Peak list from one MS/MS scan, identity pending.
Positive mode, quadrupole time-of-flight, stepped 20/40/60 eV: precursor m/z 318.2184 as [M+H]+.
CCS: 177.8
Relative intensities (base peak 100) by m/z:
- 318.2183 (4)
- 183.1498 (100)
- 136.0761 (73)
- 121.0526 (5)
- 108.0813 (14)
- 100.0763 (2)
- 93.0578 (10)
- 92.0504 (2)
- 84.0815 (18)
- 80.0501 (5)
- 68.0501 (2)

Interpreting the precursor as [M+H]+ gives M = 318.2184 - 1.0073, i.e. 317.2111 Da.
We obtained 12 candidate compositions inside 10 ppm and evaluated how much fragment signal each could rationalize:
C11H27N9S +0.3 ppm, 13%
C15H28FN3O3 -1.1 ppm, 57%
C18H27N3O2 +2.5 ppm, 91%
C11H24FN9O +7.4 ppm, 91%
C15H31N3O2S -8.1 ppm, 57%
Result: C18H27N3O2 (+2.5 ppm, RDBE 7). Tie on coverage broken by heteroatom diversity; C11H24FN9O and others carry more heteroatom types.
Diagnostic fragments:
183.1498 C10H19N2O+, loss of C8H9NO
136.0761 C8H10NO+, loss of C10H18N2O
121.0526 C7H7NO+, loss of C11H21N2O
108.0813 C7H10N+, loss of C11H18N2O2
93.0578 C6H7N+, loss of C12H21N2O2
84.0815 C5H10N+, loss of C13H18N2O2; tetrahydropyridinium (piperidine type)
80.0501 C5H6N+, loss of C13H22N2O2
Assign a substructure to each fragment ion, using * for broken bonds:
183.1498 *N1CCCC(N2CCCCC2=O)C1
136.0761 *C(=O)c1cc[nH]c1C(C)C
108.0813 *c1cc[nH]c1C(C)C
84.0815 *C1CCCN(*)C1
Record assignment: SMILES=CC(C)c1[nH]ccc1C(=O)N1CCCC(N2CCCCC2=O)C1; formula=C18H27N3O2
